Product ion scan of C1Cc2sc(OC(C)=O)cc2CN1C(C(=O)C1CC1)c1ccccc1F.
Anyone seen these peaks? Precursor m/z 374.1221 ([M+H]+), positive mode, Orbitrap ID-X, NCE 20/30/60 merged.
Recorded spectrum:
109.0446(24) [C7H6F+] 129.0697(5) [C10H9+] 135.0604(8) [C9H8F+] 149.0399(12) [C9H6FO+] 149.0760(47) [C10H10F+] 177.0713(36) [C11H10FO+] 206.0977(100) [C12H13FNO+] 374.1223(6) [C20H21FNO3S+]
